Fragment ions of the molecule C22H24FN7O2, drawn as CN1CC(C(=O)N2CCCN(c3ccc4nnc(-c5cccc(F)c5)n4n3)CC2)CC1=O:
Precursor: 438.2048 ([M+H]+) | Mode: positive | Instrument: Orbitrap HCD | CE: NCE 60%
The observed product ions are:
m/z (Th) & RA % \\
44.049 & 30 \\
55.018 & 3 \\
56.049 & 3 \\
58.065 & 3 \\
70.065 & 9 \\
84.081 & 4 \\
98.060 & 32 \\
121.076 & 5 \\
126.055 & 5 \\
140.070 & 3 \\
215.073 & 15 \\
242.084 & 7 \\
256.099 & 17 \\
268.100 & 3 \\
270.115 & 10 \\
311.142 & 3 \\
313.157 & 49 \\
367.168 & 100 \\
395.163 & 5 \\
438.205 & 15 \\
